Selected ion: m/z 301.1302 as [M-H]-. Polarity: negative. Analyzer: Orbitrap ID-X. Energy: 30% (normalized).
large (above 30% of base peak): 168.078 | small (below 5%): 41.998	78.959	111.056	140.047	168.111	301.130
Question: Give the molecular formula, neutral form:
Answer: C15H18N4O3
Question: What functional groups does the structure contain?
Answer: methoxy; benzene ring; pyrimidine
Question: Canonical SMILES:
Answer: CCN(N=Cc1ccc(OC)cc1)c1cc(=O)n(C)c(=O)[nH]1
